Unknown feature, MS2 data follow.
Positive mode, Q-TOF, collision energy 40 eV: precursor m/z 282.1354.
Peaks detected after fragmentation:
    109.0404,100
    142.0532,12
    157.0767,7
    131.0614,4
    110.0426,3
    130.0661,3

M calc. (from [M+H]+): 282.1354 - 1.0073 = 281.1281 Da
Only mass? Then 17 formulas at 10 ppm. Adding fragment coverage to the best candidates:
C7H17ClFN9 +0.6 ppm, 88%
C15H15N5O +1.6 ppm, 97%
C12H16FN5O2 -2.4 ppm, 97%
C13H20N3O2P -4.2 ppm, 97%
C10H15F4N5 +6.3 ppm, 86%
Candidate C15H15N5O preferred (+1.6 ppm, RDBE 11); candidates such as C12H16FN5O2 achieve the same coverage only with more heteroatom kinds.
Fragment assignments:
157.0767 C10H9N2+, loss of C5H7N3O
142.0532 C9H6N2+, loss of C6H10N3O
131.0614 C8H7N2+, loss of C7H9N3O
130.0661 C9H8N+, loss of C6H8N4O
109.0404 C5H5N2O+, loss of C10H11N3
Interpreted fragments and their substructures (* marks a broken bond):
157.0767 *CC(C*)Nc1cccc(C#N)c1
131.0614 *C(*)Nc1cccc(C#N)c1
109.0404 *C(=O)c1ccn(C)n1
Best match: 3-{[1-(1-methyl-1H-pyrazole-3-carbonyl)azetidin-3-yl]amino}benzonitrile (C15H15N5O), SMILES Cn1ccc(C(=O)N2CC(Nc3cccc(C#N)c3)C2)n1
